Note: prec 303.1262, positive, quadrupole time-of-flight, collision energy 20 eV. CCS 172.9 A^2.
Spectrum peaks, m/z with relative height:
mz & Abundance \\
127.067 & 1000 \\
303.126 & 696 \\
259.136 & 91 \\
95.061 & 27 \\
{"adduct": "[M+H]+", "formula": "C15H15FN4O2", "name": "4-{[1-(2-fluoroethyl)-1H-pyrazol-4-yl]methyl}-3-(2-methylphenyl)-4,5-dihydro-1,2,4-oxadiazol-5-one", "smiles": "Cc1ccccc1-c1noc(=O)n1Cc1cnn(CCF)c1"}
